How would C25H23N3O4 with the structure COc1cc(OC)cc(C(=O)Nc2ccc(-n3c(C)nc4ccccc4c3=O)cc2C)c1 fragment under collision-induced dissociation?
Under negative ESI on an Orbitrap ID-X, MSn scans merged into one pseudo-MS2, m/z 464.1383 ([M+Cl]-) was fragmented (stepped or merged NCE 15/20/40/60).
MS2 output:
strong (>30%): 122.0372 428.1610 290.0932
medium (5-30%): 398.1147 159.0563 356.1036 171.0563 95.0134 410.1512 412.1304 41.9984
weak (<5%): 413.1386
